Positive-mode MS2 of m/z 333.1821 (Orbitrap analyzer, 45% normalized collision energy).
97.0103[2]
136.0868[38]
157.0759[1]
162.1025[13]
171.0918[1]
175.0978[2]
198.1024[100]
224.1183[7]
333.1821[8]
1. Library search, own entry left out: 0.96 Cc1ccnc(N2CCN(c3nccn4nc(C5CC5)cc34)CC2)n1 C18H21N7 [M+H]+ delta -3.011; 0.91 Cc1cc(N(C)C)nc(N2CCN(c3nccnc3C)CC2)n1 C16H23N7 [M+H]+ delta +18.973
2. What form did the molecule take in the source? [M+H]+
3. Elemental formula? C19H20N6
4. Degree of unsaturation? 13
5. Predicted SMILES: Cc1ccnc(N2CCN(c3ccc(-c4ccccc4)nn3)CC2)n1
